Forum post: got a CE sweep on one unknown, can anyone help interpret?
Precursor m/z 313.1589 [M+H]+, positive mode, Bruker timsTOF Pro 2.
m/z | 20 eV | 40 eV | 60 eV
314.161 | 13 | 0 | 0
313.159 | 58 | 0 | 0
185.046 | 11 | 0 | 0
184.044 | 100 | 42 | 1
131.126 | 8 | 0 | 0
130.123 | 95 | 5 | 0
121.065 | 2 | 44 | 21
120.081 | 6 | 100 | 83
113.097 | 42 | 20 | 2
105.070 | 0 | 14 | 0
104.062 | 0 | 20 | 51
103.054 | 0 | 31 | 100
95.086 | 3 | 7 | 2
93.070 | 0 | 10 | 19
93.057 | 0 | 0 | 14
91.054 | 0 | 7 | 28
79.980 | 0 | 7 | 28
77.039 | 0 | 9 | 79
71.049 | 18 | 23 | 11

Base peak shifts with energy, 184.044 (C8H10NO2S+) first, then 103.054 (C8H7+) at the top of the ramp.
Fragments	184.044 C8H10NO2S+; 130.123 C7H16NO+; 121.065 C8H9O+; 120.081 C8H10N+; 113.097 C7H13O+; 105.070 C8H9+; 104.062 C8H8+; 103.054 C8H7+
Formula	C15H24N2O3S
Smiles	CCC(NC(C)c1ccc(S(N)(=O)=O)cc1)C1CCCO1
